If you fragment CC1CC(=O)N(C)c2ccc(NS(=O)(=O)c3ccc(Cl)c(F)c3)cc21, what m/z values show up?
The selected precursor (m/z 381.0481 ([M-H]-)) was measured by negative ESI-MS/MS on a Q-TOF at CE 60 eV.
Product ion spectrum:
108.985:4[C6H2Cl-] 128.992:45[C6H3ClF-] 144.987:7 158.049:3[C9H6N2O-] 159.056:6[C9H7N2O-] 173.072:7[C10H9N2O-] 174.080:100[C10H10N2O-] 189.104:20[C11H13N2O-] 192.953:24[C6H3ClFO2S-] 259.045:13 286.032:13 287.040:20 301.056:9 302.063:7[C16H13FNO2S-] 323.005:5 351.001:5[C15H9ClFN2O3S-] 365.018:10[C16H11ClFN2O3S-]
